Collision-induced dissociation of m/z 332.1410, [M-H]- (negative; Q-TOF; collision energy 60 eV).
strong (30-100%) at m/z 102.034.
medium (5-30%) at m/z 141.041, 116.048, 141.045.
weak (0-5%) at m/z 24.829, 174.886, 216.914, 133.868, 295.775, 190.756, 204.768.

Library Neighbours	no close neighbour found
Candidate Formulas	C13H24F4NO2P (+0.6 ppm), C15H22F3N3S (-1.1 ppm), C20H19N3O2 (+1.6 ppm); 47 CHNOPSFCl formulas within 10 ppm
Formula	C20H19N3O2
Fragments	141.045 C9H5N2-; 102.034 C7H4N-
Rdbe	13
Groups	amide; nitrile; benzene ring; pyrrolidine
Smiles	N#Cc1ccc(C(=O)NCC(=O)N2CCCC2c2ccccc2)cc1
